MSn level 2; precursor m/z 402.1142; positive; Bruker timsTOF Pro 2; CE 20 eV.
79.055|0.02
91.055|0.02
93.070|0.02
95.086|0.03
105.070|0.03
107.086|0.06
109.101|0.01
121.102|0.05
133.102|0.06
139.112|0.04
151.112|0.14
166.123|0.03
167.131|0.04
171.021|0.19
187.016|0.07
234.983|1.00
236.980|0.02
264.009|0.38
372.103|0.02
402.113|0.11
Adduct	[M+H]+
Candidate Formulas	C18H24ClNO5S (+1.4 ppm), C15H23Cl2F2N3O3 (-3.8 ppm), C12H21F6N3OS2 (+9.7 ppm); 168 CHNOPSFCl formulas within 10 ppm
Formula	C18H24ClNO5S
Fragments	264.009 C9H11ClNO4S+; 234.983 C8H8ClO4S+; 171.021 C8H8ClO2+
Smiles	C1(C2CC2)N(S(=O)(=O)c2cc(OC)c(OC)cc2Cl)CC12CCOCC2
Name	2-(2-chloro-4,5-dimethoxybenzenesulfonyl)-1-cyclopropyl-7-oxa-2-azaspiro[3.5]nonane
